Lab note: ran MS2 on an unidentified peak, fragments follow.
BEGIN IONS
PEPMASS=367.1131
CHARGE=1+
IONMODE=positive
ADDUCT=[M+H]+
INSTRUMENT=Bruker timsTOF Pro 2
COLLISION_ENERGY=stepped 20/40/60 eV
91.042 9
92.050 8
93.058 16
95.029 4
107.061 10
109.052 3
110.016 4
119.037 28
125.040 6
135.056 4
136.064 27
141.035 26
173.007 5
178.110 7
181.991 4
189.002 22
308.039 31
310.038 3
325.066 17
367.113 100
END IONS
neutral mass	366.1050
precursor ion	C17H20FN2O4S+
fragments	325.066 C14H14FN2O4S+; 308.039 C14H11FNO4S+; 189.002 C7H6FO3S+; 136.064 C7H8N2O+; 119.037 C7H5NO+; 107.061 C6H7N2+; 93.058 C6H7N+; 91.042 C6H5N+
formula	C17H19FN2O4S
groups	amide; methoxy; aniline nitrogen; sulfonamide; benzene ring; aryl fluoride
smiles	COc1ccc(S(=O)(=O)Nc2ccc(C(=O)NC(C)C)cc2)c(F)c1
